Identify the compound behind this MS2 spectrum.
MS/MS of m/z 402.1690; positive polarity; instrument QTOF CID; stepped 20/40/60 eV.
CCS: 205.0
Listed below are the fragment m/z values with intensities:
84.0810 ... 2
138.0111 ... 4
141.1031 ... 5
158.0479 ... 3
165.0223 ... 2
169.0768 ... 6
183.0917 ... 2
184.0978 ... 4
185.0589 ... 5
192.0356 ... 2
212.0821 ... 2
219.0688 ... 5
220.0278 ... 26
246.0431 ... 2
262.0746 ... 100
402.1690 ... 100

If [M+H]+ is correct, the neutral compound is 402.1690 - 1.0073 = 401.1617 Da.
Formula: C20H24ClN5O2, -0.3 ppm, RDBE 11 (one of 105 candidates at 10 ppm).
So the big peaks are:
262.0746 C13H13ClN3O+, loss of C7H12N2O
220.0278 C10H7ClN3O+, loss of C10H18N2O
219.0688 C12H12ClN2+, loss of C8H13N3O2
169.0768 C11H9N2+, loss of C9H16ClN3O2
141.1031 C7H13N2O+, loss of C13H12ClN3O
Annotated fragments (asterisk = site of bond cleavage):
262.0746 *C(=O)Nc1cnn(-c2ccccc2Cl)c1C(C)C
220.0278 *C(=O)Nc1cnn(-c2ccccc2Cl)c1*
219.0688 *c1cnn(-c2ccccc2Cl)c1C(C)C
141.1031 *N1CC(=O)N(CC2CC2)C1
Record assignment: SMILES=CC(C)c1c(NC(=O)N2CC(=O)N(CC3CC3)C2)cnn1-c1ccccc1Cl; formula=C20H24ClN5O2
